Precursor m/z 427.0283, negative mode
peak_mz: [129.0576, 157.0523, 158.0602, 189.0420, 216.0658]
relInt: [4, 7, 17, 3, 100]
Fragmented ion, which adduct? [M-H]-
What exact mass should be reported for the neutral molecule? 428.0372
Predicted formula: C20H17BrN2O4
How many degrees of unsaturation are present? 13
Best-matching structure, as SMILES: COC(=O)c1cc(OCC(=O)Nc2ccc(Br)cc2)c2cc(C)ccc2n1
Instrument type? Orbitrap ID-X
CE: NCE 20/30/60 merged
